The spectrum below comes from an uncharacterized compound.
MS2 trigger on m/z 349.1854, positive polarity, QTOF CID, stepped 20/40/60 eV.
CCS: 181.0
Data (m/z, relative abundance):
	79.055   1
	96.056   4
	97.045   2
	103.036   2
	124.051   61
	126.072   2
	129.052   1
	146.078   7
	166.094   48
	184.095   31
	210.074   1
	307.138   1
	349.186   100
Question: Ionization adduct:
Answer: [M+H]+
Question: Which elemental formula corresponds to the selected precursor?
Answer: C15H24F3N4O2+
Question: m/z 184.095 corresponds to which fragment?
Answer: C7H13F3NO+
Question: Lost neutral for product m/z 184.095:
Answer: C8H11N3O
Question: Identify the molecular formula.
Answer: C15H23F3N4O2
Question: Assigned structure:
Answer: Cc1cc(NC(=O)N2CCCC(O)(C(F)(F)F)CC2)nn1C(C)C
Question: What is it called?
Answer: 4-hydroxy-N-[5-methyl-1-(propan-2-yl)-1H-pyrazol-3-yl]-4-(trifluoromethyl)azepane-1-carboxamide
